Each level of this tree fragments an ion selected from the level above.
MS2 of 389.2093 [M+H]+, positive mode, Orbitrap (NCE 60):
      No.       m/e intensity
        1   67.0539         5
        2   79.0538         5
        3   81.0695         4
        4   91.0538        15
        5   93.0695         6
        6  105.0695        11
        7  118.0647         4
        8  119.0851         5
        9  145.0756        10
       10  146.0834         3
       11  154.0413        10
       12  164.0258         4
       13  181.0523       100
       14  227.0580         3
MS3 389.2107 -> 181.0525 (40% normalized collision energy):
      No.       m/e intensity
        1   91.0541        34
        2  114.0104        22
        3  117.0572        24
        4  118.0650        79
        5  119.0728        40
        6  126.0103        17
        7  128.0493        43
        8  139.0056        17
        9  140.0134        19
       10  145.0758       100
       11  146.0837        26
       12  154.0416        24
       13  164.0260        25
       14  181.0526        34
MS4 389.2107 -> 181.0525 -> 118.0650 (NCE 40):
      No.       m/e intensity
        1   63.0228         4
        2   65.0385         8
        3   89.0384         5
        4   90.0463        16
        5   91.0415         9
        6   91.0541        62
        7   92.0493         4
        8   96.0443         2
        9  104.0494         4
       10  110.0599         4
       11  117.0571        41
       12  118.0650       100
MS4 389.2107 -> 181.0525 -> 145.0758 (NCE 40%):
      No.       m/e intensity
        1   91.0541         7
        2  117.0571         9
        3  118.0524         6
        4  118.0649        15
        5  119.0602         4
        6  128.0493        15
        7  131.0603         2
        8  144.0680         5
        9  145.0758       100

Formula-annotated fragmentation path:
C21H30ClN4O+ -(C12H20N2O)-> C9H10ClN2+ -(CH2ClN)-> C8H8N+
C21H30ClN4O+ -(C12H20N2O)-> C9H10ClN2+ -(ClH)-> C9H9N2+
Question: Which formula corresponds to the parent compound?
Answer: C21H29ClN4O
Question: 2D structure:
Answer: O=C(c1ccc(Cl)c(N2CCCC2)n1)N1CCCCC12CC1CCC(C2)N1
Question: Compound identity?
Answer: 1'-[5-chloro-6-(pyrrolidin-1-yl)pyridine-2-carbonyl]-8-azaspiro[bicyclo[3.2.1]octane-3,2'-piperidine]
